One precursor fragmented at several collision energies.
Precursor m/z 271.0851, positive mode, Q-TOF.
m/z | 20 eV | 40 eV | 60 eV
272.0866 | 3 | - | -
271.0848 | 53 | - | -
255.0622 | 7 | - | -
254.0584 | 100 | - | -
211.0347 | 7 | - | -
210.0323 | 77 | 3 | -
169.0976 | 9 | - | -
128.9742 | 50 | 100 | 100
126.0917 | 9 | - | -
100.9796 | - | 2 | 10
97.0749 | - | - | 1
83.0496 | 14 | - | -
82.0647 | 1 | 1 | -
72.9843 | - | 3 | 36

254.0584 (C12H13ClNO3+) dominates at low energy and 128.9742 (C5H2ClO2+) at high energy.
ADDUCT: [M+H]+
FRAGMENTS: 254.0584 C12H13ClNO3+; 210.0323 C10H9ClNO2+; 128.9742 C5H2ClO2+; 83.0496 C5H7O+; 72.9843 C3H2Cl+
FORMULA: C12H15ClN2O3
SMILES: NC(=O)CC1CCN(C(=O)c2ccc(Cl)o2)CC1
